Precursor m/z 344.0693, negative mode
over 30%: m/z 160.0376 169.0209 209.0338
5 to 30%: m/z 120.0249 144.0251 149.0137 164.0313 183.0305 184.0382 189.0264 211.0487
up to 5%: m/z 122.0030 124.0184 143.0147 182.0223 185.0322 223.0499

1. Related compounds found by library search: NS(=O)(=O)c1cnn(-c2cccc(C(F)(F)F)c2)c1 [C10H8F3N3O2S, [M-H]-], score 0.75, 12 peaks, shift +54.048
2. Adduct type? [M-H]-
3. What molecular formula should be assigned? C14H14F3N3O2S
4. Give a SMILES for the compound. CC1(NS(=O)(=O)c2cnn(-c3cccc(C(F)(F)F)c3)c2)CC1
5. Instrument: Bruker timsTOF Pro 2
6. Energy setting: 60 eV
7. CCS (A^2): 178.1
